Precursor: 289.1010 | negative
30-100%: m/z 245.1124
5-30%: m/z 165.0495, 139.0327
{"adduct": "[M-H]-", "neutral_mass": "290.1089", "formula": "C15H18N2O2S", "rdbe": "8", "groups": "carboxylic acid, tertiary amine, pyrrolidine, thiazole", "smiles": "c1(C(=O)O)csc(CN2CC3C4C=CC(CC4)C3C2)n1", "instrument": "Bruker timsTOF Pro 2", "collision_energy": "40 eV", "ccs": "172.7"}
